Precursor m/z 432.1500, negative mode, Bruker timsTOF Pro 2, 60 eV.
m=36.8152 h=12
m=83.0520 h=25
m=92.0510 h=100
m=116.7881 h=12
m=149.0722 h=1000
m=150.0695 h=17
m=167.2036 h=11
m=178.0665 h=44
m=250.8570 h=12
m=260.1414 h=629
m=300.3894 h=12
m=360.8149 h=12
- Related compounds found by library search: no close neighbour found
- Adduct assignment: [M+Cl]-
- Neutral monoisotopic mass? 397.1802
- Formula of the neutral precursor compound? C22H24FN3O3
- Fragment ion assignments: 149.0722 C8H9N2O-; 92.0510 C6H6N-
- Structure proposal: c1cc(NC(=O)C2CCCN(C(=O)Cc3ccc(F)cc3)C2)cc(C(=O)NC)c1
